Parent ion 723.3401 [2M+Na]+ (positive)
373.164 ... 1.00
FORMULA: C20H22N4O2
FRAGMENTS: 373.164 C20H22N4NaO2+
INSTRUMENT: Bruker timsTOF Pro 2
COLLISION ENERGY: stepped 20/40/60 eV
CCS: 280.8
